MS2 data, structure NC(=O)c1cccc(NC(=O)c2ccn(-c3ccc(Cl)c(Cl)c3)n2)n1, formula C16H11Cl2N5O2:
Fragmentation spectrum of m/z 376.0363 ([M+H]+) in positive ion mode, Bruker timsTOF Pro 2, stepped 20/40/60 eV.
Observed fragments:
+++ (>30%):
238.9776 [C10H5Cl2N2O+]
++ (5-30%):
176.0137 331.0151 [C15H9Cl2N4O+] 376.0366 [C16H12Cl2N5O2+]
+ (<5%):
93.0453 [C5H5N2+] 121.0402 [C6H5N2O+] 256.9884 359.0121 [C16H9Cl2N4O2+]
CCS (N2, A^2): 191.2
